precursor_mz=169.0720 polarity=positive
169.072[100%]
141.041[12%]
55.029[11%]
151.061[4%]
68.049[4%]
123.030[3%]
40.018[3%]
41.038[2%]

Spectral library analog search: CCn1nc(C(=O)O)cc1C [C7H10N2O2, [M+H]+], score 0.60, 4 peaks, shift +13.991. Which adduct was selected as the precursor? [M+H]+. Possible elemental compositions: C6H8N4O2 (0.0 ppm). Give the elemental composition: C6H8N4O2. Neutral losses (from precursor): H2O (water) to 151.061, C2H4 (ethylene) to 141.041. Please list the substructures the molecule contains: carboxylic acid; guanidine. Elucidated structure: O=C(O)C1=NC2=NCCCN2N1. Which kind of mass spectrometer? Orbitrap ID-X. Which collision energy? stepped or merged NCE 15/20/60.
